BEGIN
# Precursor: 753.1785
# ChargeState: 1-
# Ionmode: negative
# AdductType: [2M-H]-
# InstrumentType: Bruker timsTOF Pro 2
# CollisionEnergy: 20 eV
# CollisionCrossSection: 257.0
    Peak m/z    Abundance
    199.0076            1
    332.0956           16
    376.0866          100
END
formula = C18H19NO6S
smiles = Cc1ccc(N(C)S(=O)(=O)c2cc3c(c(C(=O)O)c2)OCCO3)c(C)c1
